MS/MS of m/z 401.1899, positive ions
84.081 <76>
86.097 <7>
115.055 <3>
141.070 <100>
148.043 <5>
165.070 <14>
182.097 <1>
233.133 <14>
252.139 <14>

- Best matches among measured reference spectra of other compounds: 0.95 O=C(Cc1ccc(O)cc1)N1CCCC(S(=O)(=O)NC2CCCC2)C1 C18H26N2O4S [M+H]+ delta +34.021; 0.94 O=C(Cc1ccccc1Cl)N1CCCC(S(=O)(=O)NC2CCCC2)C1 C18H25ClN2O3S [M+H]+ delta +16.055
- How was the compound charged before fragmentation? [M+H]+
- Formula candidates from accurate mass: C22H26ClFN4 (-0.9 ppm), C22H28N2O3S (+1.4 ppm), C25H24F4 (+3.0 ppm); 104 CHNOPSFCl formulas within 10 ppm
- Write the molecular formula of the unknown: C22H28N2O3S
- Notable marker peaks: 84.081 = tetrahydropyridinium (piperidine type)
- Molecular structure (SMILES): O=C(Cc1ccc2ccccc2c1)N1CCCC(S(=O)(=O)NC2CCCC2)C1
- Name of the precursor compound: N-cyclopentyl-1-[2-(naphthalen-2-yl)acetyl]piperidine-3-sulfonamide
- MS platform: Bruker timsTOF Pro 2
- Which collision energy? 40 eV
- Collision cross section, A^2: 198.4
